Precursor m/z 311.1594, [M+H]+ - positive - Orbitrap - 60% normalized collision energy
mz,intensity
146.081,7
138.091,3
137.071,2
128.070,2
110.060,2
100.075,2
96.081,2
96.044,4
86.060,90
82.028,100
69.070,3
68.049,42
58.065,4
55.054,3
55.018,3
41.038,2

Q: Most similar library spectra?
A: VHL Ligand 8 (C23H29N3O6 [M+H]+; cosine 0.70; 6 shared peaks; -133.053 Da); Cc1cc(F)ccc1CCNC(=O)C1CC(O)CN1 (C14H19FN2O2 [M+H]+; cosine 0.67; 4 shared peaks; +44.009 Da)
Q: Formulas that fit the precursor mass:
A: C18H27ClS (-0.2 ppm), C10H23ClN6O3 (+0.3 ppm), C9H23N6O4P (+0.9 ppm), C15H22N2O5 (-2.4 ppm); 12 CHNOPSFCl formulas within 5 ppm
Q: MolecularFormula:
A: C15H22N2O5
Q: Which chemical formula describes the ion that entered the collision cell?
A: C15H23N2O5+
Q: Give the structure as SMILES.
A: COC(=O)C1CC(O)CN1C(=O)C(c1cc(C)no1)C(C)C
